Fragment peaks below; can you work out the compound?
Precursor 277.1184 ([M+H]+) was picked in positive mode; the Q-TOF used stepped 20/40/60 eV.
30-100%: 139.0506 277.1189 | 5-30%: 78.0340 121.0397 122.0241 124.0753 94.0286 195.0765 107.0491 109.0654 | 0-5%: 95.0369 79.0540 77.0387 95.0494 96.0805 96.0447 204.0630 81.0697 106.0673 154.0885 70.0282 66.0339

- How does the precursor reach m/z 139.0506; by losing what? C8H10O2
- Predicted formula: C14H16N2O4
- Detected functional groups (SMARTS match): amide; phenol; methoxy; pyridine; furan
- Annotated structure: COCC(NC(=O)c1ccc(O)nc1)c1ccc(C)o1
